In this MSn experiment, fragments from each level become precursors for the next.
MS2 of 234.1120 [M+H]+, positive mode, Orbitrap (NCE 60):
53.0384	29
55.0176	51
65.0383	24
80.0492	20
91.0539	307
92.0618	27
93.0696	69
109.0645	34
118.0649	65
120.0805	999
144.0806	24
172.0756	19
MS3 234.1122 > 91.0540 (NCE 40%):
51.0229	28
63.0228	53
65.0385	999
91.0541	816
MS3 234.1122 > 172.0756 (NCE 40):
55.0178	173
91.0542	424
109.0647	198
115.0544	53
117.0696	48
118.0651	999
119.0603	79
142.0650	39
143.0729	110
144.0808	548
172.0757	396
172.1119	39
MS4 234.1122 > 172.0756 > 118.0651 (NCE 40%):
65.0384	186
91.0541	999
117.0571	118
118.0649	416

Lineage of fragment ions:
C13H16NO3+ -(C6H9NO3)-> C7H7+
C13H16NO3+ -(C2H6O2)-> C11H10NO+ -(C3H2O)-> C8H8N+
What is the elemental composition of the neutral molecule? C13H15NO3
Give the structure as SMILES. Cc1ccccc1N1CC(C(=O)O)CCC1=O
